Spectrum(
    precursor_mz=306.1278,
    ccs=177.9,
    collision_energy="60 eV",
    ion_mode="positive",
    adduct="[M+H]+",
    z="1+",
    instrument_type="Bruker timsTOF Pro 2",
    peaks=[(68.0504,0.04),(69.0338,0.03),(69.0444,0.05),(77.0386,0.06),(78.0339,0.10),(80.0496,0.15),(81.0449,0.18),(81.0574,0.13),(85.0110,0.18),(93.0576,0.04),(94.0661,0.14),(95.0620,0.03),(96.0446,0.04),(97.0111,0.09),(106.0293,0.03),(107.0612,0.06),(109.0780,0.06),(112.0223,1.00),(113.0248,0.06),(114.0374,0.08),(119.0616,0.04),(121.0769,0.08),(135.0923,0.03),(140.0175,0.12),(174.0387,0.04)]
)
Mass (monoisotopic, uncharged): 305.1198. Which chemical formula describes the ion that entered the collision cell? C15H20N3O2S+. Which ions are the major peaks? 140.0175 C6H6NOS+; 112.0223 C5H6NS+; 97.0111 C5H5S+; 94.0661 C6H8N+; 85.0110 C4H5S+; 81.0449 C4H5N2+; 80.0496 C5H6N+; 78.0339 C5H4N+. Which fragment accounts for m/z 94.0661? C6H8N+. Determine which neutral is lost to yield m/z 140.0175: C9H14N2O. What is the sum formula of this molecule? C15H19N3O2S. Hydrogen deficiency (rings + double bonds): 8. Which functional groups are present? amide; thiophene; pyrazole. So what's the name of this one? (2S,3S)-2-(1-ethyl-1H-pyrazol-4-yl)-N-(4-methylthiophen-3-yl)oxolane-3-carboxamide. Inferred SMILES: CCn1cc(C2OCCC2C(=O)Nc2cscc2C)cn1.
